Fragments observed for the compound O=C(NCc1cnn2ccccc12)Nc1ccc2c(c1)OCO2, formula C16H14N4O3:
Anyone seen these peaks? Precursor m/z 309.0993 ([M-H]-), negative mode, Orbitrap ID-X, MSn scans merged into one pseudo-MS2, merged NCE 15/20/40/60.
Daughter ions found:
mz,intensity,formula
41.0031,19,C2HO-
65.9983,28,
95.0137,42,
107.0376,23,C6H5NO-
108.0454,31,C6H6NO-
134.0246,24,C7H4NO2-
136.0401,100,C7H6NO2-
309.0996,14,C16H13N4O3-
